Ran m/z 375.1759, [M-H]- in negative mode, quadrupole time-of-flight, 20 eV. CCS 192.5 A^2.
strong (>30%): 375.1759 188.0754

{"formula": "C20H28N2O3S", "fragments": "188.0754 C8H14NO2S-", "rdbe": "8", "groups": "sulfone, urea, benzene ring", "smiles": "S1(=O)(=O)CCN(C(=O)NC2CCc3ccccc3CC2)CCC12CCC2"}
